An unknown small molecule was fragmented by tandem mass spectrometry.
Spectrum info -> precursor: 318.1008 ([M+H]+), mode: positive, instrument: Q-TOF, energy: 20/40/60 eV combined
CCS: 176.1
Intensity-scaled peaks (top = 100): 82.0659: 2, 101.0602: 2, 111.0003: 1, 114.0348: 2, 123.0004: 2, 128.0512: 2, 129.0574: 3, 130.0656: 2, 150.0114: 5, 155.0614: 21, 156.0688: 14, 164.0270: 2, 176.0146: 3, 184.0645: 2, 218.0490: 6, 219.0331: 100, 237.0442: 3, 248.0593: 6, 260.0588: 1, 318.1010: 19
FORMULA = C16H16ClN3O2
SMILES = Cc1cc(C(=O)N2CCC23COC3)nn1-c1ccc(Cl)cc1
